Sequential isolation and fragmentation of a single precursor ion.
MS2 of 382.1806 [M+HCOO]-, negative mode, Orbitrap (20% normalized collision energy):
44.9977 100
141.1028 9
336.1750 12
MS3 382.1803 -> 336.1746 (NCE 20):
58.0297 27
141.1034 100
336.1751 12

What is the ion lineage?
C18H28N3O4S- -(CH2O2)-> C17H26N3O2S-
Q: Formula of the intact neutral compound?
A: C17H27N3O2S
Q: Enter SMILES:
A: CC(=O)N1CCCN(C(=O)NC(CC(C)C)c2cccs2)CC1
